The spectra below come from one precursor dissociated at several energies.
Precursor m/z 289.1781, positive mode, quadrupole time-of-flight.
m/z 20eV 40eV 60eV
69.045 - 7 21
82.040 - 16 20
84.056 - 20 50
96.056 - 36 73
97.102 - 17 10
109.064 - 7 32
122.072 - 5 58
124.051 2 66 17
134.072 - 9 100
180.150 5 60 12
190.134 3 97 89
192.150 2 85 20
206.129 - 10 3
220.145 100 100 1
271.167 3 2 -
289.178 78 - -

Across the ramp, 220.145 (C12H18N3O+) is the base peak at the low end and 134.072 (C7H8N3+) at the high end.
Ionized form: [M+H]+. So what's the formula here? C14H20N6O. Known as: N-(5-cycloheptyl-1H-pyrazol-3-yl)-2-(1H-1,2,4-triazol-1-yl)acetamide. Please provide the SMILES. O=C(Cn1cncn1)Nc1cc(C2CCCCCC2)[nH]n1.
